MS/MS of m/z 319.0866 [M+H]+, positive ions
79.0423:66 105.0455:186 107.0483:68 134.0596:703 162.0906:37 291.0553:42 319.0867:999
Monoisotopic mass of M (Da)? 318.0787
Deduce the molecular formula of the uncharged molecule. C14H14N4O3S
Proposed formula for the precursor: C14H15N4O3S+
Structure, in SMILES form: CCOc1cccc(S(=O)(=O)Nc2ccc3[nH]nnc3c2)c1
MS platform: Bruker timsTOF Pro 2
Energy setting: stepped 20/40/60 eV
Collision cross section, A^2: 181.1
